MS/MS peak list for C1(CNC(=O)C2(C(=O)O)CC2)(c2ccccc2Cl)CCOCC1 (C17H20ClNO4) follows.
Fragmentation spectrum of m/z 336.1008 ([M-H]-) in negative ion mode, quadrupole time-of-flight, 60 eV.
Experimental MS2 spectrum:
- above 30% of base peak: 150.093 141.071 [C11H9-] 84.045 [C4H6NO-]
- 5-30%: 103.054 [C8H7-] 156.080 [C11H10N-] 142.065 [C10H8N-] 206.097 169.068 194.059 194.072 [C11H13ClN-] 115.054 [C9H7-] 157.067 193.088 129.069 [C10H9-] 197.096 204.080 144.081 [C10H10N-]
- below 5%: 77.040 [C6H5-] 85.030 [C4H5O2-]
